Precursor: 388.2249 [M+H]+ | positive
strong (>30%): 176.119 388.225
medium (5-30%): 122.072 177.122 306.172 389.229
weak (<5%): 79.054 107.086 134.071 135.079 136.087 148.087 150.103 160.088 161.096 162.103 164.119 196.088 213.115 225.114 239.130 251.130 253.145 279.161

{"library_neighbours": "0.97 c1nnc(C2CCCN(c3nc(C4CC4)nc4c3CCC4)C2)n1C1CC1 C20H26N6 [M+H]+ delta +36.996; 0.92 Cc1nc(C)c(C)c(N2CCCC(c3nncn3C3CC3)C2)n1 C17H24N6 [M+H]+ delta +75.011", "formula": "C22H25N7", "fragments": "279.161 C17H19N4+; 239.130 C14H15N4+; 213.115 C12H13N4+; 176.119 C10H14N3+; 148.087 C8H10N3+; 136.087 C7H10N3+; 134.071 C7H8N3+; 122.072 C6H8N3+", "rdbe": "14", "groups": "pyridine; piperidine; pyrimidine", "smiles": "n1c(-c2cccnc2)nc(N2CCCC(c3nncn3C3CC3)C2)c2c1CCC2", "name": "3-{4-[3-(4-cyclopropyl-4H-1,2,4-triazol-3-yl)piperidin-1-yl]-5H,6H,7H-cyclopenta[d]pyrimidin-2-yl}pyridine", "instrument": "Bruker timsTOF Pro 2", "collision_energy": "40 eV", "ccs": "194.6"}
